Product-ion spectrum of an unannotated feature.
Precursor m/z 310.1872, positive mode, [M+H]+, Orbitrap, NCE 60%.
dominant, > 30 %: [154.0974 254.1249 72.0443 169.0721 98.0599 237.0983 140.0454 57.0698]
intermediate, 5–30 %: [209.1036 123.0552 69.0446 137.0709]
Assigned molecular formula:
C14H23N5O3
Structure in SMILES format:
COc1nc(OC)nc(N2CCC(C(=O)NC(C)(C)C)C2)n1
